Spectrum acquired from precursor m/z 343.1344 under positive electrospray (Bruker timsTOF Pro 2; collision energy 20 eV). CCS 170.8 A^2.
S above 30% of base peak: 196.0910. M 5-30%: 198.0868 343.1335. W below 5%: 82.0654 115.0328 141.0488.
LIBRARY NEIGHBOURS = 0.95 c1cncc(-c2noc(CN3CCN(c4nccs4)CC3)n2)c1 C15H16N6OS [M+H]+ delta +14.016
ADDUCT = [M+H]+
NEUTRAL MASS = 342.1263
FORMULA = C16H18N6OS
FRAGMENTS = 196.0910 C9H14N3S+; 141.0488 C6H9N2S+; 115.0328 C4H7N2S+
NAME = 1-(4-methyl-1,3-thiazol-2-yl)-4-{[3-(pyridin-2-yl)-1,2,4-oxadiazol-5-yl]methyl}piperazine
SMILES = Cc1csc(N2CCN(Cc3nc(-c4ccccn4)no3)CC2)n1
